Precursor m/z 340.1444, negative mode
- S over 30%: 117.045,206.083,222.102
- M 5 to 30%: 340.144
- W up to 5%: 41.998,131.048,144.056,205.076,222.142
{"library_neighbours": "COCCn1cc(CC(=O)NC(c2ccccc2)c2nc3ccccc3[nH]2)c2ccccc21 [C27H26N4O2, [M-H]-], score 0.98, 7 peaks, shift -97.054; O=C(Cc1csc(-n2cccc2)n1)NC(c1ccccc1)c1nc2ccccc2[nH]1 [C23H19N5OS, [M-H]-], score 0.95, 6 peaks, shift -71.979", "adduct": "[M-H]-", "candidate_formulas": "C9H24ClN9OS (+1.1 ppm), C14H29ClNO4P (-1.7 ppm), C14H20F5N3O (-2.9 ppm), C22H19N3O (-3.3 ppm); 20 CHNOPSFCl formulas within 5 ppm", "formula": "C22H19N3O", "fragments": "222.102 C14H12N3-, 206.083 C14H10N2-, 205.076 C14H9N2-, 117.045 C7H5N2-", "rdbe": "15", "smiles": "c1cccc(C(NC(=O)Cc2ccccc2)c2nc3ccccc3[nH]2)c1", "instrument": "Orbitrap ID-X", "collision_energy": "NCE 20/30/60 merged"}
